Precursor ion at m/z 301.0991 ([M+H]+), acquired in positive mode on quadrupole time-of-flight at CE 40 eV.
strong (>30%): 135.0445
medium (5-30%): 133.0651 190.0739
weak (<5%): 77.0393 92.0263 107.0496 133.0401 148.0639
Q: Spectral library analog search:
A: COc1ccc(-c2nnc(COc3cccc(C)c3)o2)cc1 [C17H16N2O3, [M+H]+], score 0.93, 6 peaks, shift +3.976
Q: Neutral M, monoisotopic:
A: 300.0910
Q: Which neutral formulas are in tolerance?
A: C11H16F4N2OS (-0.4 ppm), C16H13FN2O3 (+2.7 ppm), C13H17ClF4O (+4.7 ppm), C11H19F3N2S2 (-7.8 ppm), C14H13ClN6 (+9.3 ppm); 50 CHNOPSFCl formulas within 10 ppm
Q: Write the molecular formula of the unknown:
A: C16H13FN2O3
Q: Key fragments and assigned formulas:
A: 190.0739 C10H10N2O2+, 107.0496 C7H7O+
Q: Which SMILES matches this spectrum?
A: c1ccc(F)c(OCc2nnc(-c3ccc(OC)cc3)o2)c1
